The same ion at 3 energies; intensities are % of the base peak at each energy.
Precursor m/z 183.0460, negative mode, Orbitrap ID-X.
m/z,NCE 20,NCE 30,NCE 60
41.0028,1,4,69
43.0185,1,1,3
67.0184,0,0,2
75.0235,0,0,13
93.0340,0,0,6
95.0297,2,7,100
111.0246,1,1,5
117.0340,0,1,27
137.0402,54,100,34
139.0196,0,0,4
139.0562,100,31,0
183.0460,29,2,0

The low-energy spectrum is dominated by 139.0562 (C8H8FO-), the high-energy spectrum by 95.0297 (C6H4F-).
{"adduct": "[M-H]-", "fragments": "139.0562 C8H8FO-, 137.0402 C8H6FO-, 117.0340 C8H5O-, 95.0297 C6H4F-, 75.0235 C6H3-, 41.0028 C2HO-", "formula": "C9H9FO3", "smiles": "CC(O)(C(=O)O)c1ccc(F)cc1"}
